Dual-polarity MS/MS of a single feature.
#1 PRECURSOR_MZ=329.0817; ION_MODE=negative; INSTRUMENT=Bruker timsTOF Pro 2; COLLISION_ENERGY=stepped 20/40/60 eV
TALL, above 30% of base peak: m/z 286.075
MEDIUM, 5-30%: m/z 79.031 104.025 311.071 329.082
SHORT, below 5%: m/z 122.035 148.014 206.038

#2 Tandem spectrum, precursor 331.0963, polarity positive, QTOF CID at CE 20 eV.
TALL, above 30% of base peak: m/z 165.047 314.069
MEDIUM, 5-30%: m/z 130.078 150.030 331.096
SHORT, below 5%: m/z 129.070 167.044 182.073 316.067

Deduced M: 330.0890 from 329.0817 as [M-H]-, 330.0890 from 331.0963 as [M+H]+.
Formula	C16H15ClN4O2
Fragments	from the [M-H]- precursor, 311.071 C16H12ClN4O-; 286.075 C15H13ClN3O-; 122.035 C5H4N3O-; 104.025 C5H2N3-; 79.031 C4H3N2-
Smiles	NC(=O)c1nccnc1C(=O)NCC1(c2ccccc2Cl)CC1
